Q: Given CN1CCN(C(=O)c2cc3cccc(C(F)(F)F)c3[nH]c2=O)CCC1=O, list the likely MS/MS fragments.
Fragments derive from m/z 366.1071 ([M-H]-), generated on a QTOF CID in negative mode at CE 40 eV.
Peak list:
84.046|3 C4H6NO-
172.020|5 C10H3FNO-
184.038|5 C9H5F3N-
192.027|14 C10H4F2NO-
212.033|100 C10H5F3NO-
225.041|3
263.044|3 C13H6F3N2O-
269.055|7 C12H8F3N2O2-
281.056|25 C13H8F3N2O2-
312.097|4 C14H13F3N3O2-
366.109|32 C17H15F3N3O3-
CCS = 182.0
